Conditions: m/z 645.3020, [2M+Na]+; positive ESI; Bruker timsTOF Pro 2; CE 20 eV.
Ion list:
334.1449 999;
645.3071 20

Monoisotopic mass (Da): 311.1555. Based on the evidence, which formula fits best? C16H25NO3S.
